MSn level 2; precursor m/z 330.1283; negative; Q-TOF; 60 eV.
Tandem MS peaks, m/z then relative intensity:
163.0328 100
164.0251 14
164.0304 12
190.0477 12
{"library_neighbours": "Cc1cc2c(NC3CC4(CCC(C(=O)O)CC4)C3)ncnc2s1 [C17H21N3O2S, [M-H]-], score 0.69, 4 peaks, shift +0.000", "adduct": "[M-H]-", "candidate_formulas": "C17H21N3O2S (+0.4 ppm), C12H16F3N7O (-3.8 ppm), C13H17N9S (+8.5 ppm); 53 CHNOPSFCl formulas within 10 ppm", "formula": "C17H21N3O2S", "rdbe": "9", "groups": "carboxylic acid, thiophene, pyrimidine", "smiles": "s1cc(C)c2c(NC3CC4(CCC(C(=O)O)CC4)C3)ncnc12"}
